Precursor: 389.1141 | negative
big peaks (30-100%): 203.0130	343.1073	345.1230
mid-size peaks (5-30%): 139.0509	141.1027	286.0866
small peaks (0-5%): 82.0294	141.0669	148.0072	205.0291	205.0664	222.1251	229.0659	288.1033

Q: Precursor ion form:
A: [M+HCOO]-
Q: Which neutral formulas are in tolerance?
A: C13H20N4O5S (+1.3 ppm), C10H18F6N2O4 (-3.4 ppm), C12H24O9S (+5.2 ppm); 82 CHNOPSFCl formulas within 10 ppm
Q: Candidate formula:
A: C13H20N4O5S
Q: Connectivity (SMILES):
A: CNC(=O)C1CCCCN1S(=O)(=O)c1cn(C)c(=O)n(C)c1=O
Q: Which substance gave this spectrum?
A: 1-[(1,3-dimethyl-2,4-dioxo-1,2,3,4-tetrahydropyrimidin-5-yl)sulfonyl]-N-methylpiperidine-2-carboxamide
Q: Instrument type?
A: Bruker timsTOF Pro 2
Q: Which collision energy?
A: 20 eV
Q: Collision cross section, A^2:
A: 178.6
